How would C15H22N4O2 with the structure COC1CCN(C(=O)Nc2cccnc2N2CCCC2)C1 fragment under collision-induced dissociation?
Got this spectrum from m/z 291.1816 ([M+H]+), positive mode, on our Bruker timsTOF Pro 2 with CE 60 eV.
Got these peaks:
190.098: 6.9
188.083: 15.6
173.060: 2.3
160.088: 3.5
160.051: 3.3
148.051: 100.0
145.065: 2.8
136.052: 28.2
120.057: 96.3
119.025: 23.4
108.056: 3.3
103.030: 4.2
100.040: 8.8
93.046: 6.2
91.030: 16.6
CCS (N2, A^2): 169.6
